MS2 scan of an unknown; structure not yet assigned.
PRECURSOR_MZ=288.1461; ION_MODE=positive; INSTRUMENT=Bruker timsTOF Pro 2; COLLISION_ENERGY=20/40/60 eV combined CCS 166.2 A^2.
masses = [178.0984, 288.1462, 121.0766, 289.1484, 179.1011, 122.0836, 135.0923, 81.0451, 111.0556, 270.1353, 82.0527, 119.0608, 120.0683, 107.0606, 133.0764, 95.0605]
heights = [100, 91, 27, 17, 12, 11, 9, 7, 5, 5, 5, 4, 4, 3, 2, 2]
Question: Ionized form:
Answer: [M+H]+
Question: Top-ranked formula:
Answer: C14H17N5O2
Question: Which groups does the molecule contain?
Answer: amide, methoxy, imidazole
Question: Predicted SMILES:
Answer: COc1ccc(C(=O)NCC2CCn3ccnc3C2)nn1
